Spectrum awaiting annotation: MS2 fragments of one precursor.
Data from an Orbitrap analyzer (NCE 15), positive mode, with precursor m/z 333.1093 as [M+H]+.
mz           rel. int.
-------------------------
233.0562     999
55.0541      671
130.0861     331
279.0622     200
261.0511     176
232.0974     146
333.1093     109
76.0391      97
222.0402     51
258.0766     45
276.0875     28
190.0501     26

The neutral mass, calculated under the [M+H]+ assumption, is 333.1093 - 1.0073 = 332.1020 Da.
Formula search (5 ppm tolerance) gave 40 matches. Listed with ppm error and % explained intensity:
C9H22ClN4O5P +1.2 ppm, 100%
C8H18ClFN6O5 +2.7 ppm, 100%
C16H16N2O6 +3.6 ppm, 100%
C14H18F2N2O3S +4.2 ppm, 100%
Parsimony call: C16H16N2O6 (+3.6 ppm, RDBE 10) beats C9H22ClN4O5P, which covers the fragments equally but needs more heteroatom kinds.
Assign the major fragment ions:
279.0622 C12H11N2O6+, loss of C4H6
261.0511 C12H9N2O5+, loss of C4H8O
258.0766 C14H12NO4+, loss of glycine (C2H5NO2)
233.0562 C11H9N2O4+, loss of C5H8O2
232.0974 C13H14NO3+, loss of C3H3NO3
76.0391 C2H6NO2+, loss of C14H11NO4
55.0541 C4H7+, loss of C12H10N2O6
Matched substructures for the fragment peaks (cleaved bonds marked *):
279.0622 *On1c(=O)c(C(=O)NCC(=O)O)c(O)c2ccccc21
261.0511 *n1c(=O)c(C(=O)NCC(=O)O)c(O)c2ccccc21
258.0766 *C(=O)c1c(O)c2ccccc2n(OCC2CC2)c1=O
232.0974 *c1c(O)c2ccccc2n(OCC2CC2)c1=O
This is Desidustat (C16H16N2O6): O=C(O)CNC(=O)c1c(O)c2ccccc2n(OCC2CC2)c1=O
Is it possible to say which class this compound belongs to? Amino acids, peptides, and analogues
